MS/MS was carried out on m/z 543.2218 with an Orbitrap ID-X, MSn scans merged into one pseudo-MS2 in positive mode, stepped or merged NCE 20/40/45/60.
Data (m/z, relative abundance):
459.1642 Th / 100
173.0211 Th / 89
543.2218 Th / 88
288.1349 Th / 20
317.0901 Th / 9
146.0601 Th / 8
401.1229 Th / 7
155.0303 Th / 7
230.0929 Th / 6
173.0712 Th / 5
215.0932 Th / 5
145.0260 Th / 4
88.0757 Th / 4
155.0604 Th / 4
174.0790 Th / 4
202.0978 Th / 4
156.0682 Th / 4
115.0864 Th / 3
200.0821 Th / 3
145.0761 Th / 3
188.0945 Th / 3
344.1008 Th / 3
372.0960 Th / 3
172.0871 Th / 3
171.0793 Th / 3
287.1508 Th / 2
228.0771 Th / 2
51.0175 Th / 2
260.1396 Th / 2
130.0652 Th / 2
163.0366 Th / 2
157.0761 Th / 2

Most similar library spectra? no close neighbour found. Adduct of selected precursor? [M+H]+. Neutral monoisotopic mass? 542.2141. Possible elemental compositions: C34H36ClO2P (+0.7 ppm), C28H29F3N4O4 (+0.8 ppm), C23H38ClF6O3P (-1.1 ppm), C18H42Cl2FN6O3PS (+1.4 ppm), C19H39F4N4O3PS2 (+1.5 ppm); 236 CHNOPSFCl formulas within 5 ppm. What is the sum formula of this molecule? C28H29F3N4O4. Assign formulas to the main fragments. 459.1642 C23H22F3N4O3+, 401.1229 C20H16F3N4O2+, 173.0712 C10H9N2O+, 173.0211 C8H4F3O+, 155.0303 C8H5F2O+, 146.0601 C9H8NO+, 145.0260 C7H4F3+, 88.0757 C4H10NO+. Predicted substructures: amide, benzene ring, pyridine, morpholine, trifluoromethyl. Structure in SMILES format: c1(NC(=O)c2cccc(C(F)(F)F)c2)cnc(C)c(-c2cnc(OC3CCOCC3)c(N3CCOCC3)c2)c1.
